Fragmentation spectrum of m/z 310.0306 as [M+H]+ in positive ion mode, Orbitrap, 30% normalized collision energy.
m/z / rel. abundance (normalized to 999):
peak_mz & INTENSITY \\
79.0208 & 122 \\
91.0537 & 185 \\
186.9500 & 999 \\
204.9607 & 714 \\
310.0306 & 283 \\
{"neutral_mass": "309.0225", "formula": "C11H12BrN5O", "groups": "amide; pyrazole; pyrimidine; aryl bromide", "smiles": "Cc1cc(C)nc(NC(=O)c2nn(C)cc2Br)n1", "name": "4-bromo-N-(4,6-dimethylpyrimidin-2-yl)-1-methyl-1H-pyrazole-3-carboxamide"}
